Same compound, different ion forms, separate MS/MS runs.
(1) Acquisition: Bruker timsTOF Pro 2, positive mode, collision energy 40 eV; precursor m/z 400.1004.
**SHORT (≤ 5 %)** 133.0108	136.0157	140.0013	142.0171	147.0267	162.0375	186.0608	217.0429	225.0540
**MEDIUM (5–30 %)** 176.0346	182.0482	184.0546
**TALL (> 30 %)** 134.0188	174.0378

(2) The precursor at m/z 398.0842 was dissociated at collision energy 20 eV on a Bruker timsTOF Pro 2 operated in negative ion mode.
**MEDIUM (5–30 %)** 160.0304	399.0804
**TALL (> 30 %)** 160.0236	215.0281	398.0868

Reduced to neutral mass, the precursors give 399.0931 from 400.1004 as [M+H]+, 399.0915 from 398.0842 as [M-H]-.
{"formula": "C19H18ClN5OS", "fragments": "from the [M+H]+ precursor, 182.0482 C8H9ClN3+, 174.0378 C10H8NS+", "smiles": "O=C(NCc1nc(-c2ccccc2)cs1)c1nc(N2CCCC2)ncc1Cl"}
